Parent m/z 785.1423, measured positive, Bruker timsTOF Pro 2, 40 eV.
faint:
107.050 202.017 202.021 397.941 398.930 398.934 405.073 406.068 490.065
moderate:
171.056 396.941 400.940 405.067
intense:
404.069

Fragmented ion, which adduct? [2M+Na]+
What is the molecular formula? C17H14F3N3O2S
Please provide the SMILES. COc1ccc2nc(SC(C)C(=O)Nc3ccc(F)c(F)c3F)[nH]c2c1
Known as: 2-[(6-methoxy-1H-1,3-benzodiazol-2-yl)sulfanyl]-N-(2,3,4-trifluorophenyl)propanamide
